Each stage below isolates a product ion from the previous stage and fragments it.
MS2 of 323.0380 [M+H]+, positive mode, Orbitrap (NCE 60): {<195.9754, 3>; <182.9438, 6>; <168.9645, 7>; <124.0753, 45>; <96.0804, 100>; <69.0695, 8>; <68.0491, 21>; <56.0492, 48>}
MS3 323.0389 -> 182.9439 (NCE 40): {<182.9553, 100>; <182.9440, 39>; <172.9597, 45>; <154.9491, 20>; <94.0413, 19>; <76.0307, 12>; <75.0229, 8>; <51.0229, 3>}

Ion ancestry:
C14H16BrN2O2+ -(C7H12N2O)-> C7H4BrO+
Question: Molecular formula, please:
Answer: C14H15BrN2O2
Question: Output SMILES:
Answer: O=C(NC1CC(=O)N(C2CC2)C1)c1ccc(Br)cc1
